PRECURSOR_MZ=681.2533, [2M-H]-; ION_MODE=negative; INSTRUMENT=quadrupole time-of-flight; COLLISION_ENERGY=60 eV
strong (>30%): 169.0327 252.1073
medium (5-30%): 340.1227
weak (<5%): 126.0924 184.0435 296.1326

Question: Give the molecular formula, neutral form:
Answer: C16H23NO5S
Question: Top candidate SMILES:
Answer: Cc1cc(S(=O)(=O)N2CCCC(C(C)O)C2)cc(C(=O)O)c1C
